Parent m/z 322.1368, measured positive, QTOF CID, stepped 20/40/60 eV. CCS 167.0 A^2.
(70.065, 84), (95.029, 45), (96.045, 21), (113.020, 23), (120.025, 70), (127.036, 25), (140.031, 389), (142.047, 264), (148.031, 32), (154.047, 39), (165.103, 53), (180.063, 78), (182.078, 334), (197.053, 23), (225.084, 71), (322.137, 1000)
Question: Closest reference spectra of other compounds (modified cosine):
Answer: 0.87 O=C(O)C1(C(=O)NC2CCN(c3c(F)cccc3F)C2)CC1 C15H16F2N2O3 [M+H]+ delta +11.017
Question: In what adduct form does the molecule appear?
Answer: [M+H]+
Question: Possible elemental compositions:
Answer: C8H19ClF3N7O (+1.1 ppm), C16H17F2N3O2 (+2.0 ppm), C13H24ClN3O2S (+5.4 ppm), C19H16FN3O (+5.6 ppm), C12H23ClF3NO3 (-7.3 ppm); 41 CHNOPSFCl formulas within 10 ppm
Question: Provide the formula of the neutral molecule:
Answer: C16H17F2N3O2
Question: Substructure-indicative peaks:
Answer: 70.065 = pyrrolinium (proline/pyrrolidine immonium)
Question: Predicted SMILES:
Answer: C1CCN2C(=O)N(C3CCN(c4c(F)cccc4F)C3)C(=O)C12
Question: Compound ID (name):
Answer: (7aS)-2-[1-(2,6-difluorophenyl)pyrrolidin-3-yl]-hexahydro-1H-pyrrolo[1,2-c]imidazole-1,3-dione
